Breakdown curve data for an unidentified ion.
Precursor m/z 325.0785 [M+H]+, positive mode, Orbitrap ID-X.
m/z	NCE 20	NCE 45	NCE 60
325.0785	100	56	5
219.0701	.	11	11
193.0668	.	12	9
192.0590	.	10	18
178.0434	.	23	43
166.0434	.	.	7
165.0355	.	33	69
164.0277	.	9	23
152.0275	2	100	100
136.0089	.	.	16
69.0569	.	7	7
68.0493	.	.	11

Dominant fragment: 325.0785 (C13H17N4O2S2+) at low energy, 152.0275 (C6H6N3S+) at high energy.
1. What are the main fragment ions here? 219.0701 C10H11N4S+, 193.0668 C9H11N3S+, 192.0590 C9H10N3S+, 178.0434 C8H8N3S+, 165.0355 C7H7N3S+, 164.0277 C7H6N3S+, 152.0275 C6H6N3S+, 136.0089 C6H4N2S+
2. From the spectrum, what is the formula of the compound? C13H16N4O2S2
3. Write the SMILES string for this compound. O=S(=O)(C1CC1)N1CCN(c2ncnc3sccc23)CC1
